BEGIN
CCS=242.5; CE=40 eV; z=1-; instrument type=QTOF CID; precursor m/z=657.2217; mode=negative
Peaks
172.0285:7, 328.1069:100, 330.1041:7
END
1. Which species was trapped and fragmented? [2M-H]-
2. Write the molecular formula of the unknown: C14H20ClN3O4
3. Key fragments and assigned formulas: 328.1069 C14H19ClN3O4-; 172.0285 C6H7ClN3O-
4. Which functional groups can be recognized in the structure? carboxylic acid; amide; pyrazole; aryl chloride
5. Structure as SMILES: Cc1c(Cl)c(C(=O)NCC(C(=O)O)C2CCOCC2)nn1C
